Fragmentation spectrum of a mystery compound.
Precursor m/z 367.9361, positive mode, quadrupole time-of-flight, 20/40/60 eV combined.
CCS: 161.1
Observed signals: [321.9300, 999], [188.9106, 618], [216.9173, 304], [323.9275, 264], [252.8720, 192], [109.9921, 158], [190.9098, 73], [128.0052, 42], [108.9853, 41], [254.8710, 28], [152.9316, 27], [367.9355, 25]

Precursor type [M+H]+; M(neutral) = 367.9361 - 1.0073 = 366.9288 Da.
Allowing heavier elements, C11H11BrClNO4S fits at +2.1 ppm (RDBE 6).
Product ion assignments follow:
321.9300 C10H10BrClNO2S+, loss of formic acid (or H2O + CO) (CH2O2)
252.8720 C6H3BrClO2S+, loss of C5H9NO2
188.9106 C6H3BrCl+, loss of C5H9NO4S
109.9921 CH4NO3S+, loss of C10H8BrClO
108.9853 C6H2Cl+, loss of C5H10BrNO4S
Record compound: 1-(3-bromo-2-chlorobenzenesulfonyl)pyrrolidine-2-carboxylic acid [C11H11BrClNO4S] c1ccc(S(=O)(=O)N2CCCC2C(=O)O)c(Cl)c1Br
Be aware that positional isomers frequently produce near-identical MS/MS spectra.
